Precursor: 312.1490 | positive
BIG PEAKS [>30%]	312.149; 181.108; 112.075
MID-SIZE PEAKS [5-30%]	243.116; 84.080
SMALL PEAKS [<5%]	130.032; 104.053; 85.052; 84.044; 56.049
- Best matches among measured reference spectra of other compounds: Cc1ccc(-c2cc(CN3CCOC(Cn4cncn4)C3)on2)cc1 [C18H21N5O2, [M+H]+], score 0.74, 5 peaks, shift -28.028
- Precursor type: [M+H]+
- Neutral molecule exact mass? 311.1416
- What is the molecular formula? C13H21N5O2S
- Write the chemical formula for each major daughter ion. 243.116 C11H19N2O2S+, 181.108 C8H13N4O+, 112.075 C6H10NO+, 104.053 C4H10NS+, 84.080 C5H10N+, 56.049 C3H6N+
- Unsaturation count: 6
- Which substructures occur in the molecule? amide; tertiary amine; thioether; morpholine
- Proper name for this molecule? 2-(thiomorpholine-4-carbonyl)-4-[2-(2H-1,2,3-triazol-2-yl)ethyl]morpholine
- Structure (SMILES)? O=C(C1CN(CCn2nccn2)CCO1)N1CCSCC1
- Which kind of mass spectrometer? Orbitrap ID-X
- Energy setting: NCE 20/45/60 merged
